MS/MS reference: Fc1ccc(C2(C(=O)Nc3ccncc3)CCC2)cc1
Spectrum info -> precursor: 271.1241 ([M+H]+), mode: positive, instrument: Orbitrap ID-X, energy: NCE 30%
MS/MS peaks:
ABUNDANT (30-100%): m/z 149.076 [C10H10F+],96.044 [C5H6NO+],243.093 [C14H12FN2O+],271.124 [C16H16FN2O+],95.060 [C5H7N2+]
LESS ABUNDANT (5-30%): m/z 121.045 [C8H6F+]
LOW ABUNDANCE (0-5%): m/z 215.098 [C13H12FN2+]
